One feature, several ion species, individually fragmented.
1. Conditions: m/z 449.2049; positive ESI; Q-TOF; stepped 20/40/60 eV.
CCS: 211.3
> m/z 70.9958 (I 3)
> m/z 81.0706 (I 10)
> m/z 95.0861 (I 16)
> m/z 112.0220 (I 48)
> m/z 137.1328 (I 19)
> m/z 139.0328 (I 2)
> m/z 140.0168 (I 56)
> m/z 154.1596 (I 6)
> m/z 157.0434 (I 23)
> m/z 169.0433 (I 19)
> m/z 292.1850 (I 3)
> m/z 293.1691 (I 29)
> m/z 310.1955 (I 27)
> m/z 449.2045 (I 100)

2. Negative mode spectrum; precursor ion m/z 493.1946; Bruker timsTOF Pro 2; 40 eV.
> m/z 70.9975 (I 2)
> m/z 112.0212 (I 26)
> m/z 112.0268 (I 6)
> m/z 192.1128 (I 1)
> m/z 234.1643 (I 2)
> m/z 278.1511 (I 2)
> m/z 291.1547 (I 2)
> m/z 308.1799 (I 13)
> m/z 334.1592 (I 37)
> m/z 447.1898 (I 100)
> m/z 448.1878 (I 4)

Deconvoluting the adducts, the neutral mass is 448.1976 from 449.2049 as [M+H]+; 448.1964 from 493.1946 as [M+HCOO]-.
Formula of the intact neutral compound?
C22H32N4O2S2
Exercise: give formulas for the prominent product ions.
from the [M+H]+ precursor, 310.1955 C16H28N3OS+; 293.1691 C16H25N2OS+; 157.0434 C6H9N2OS+; 140.0168 C6H6NOS+; 112.0220 C5H6NS+
What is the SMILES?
s1cc(CC(=O)NC2CC(C)(C)CC(C)(CNC(=O)Cc3csc(C)n3)C2)nc1C
